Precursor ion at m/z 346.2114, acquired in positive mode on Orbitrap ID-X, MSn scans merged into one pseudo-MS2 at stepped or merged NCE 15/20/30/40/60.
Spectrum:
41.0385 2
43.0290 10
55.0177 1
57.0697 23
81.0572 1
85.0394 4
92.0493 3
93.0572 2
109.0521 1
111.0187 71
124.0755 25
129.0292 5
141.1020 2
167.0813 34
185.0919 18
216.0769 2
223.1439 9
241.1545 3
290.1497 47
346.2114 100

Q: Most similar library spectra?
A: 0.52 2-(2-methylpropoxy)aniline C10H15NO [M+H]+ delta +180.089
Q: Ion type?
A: [M+H]+
Q: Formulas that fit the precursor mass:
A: C15H31F3NO2P (-0.9 ppm), C16H31ClF3NO (-1.5 ppm), C19H27N3O3 (-3.2 ppm); 14 CHNOPSFCl formulas within 5 ppm
Q: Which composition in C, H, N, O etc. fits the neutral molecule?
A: C19H27N3O3
Q: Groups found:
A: amide, methoxy, benzene ring, pyrazole
Q: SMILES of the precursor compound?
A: COc1cccc(NC(=O)c2cn(CC(C)C)nc2OCC(C)C)c1
